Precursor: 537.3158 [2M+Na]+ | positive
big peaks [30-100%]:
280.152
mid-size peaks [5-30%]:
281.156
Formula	C13H23NO4
Instrument	Bruker timsTOF Pro 2
Collision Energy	40 eV
Ccs	218.7
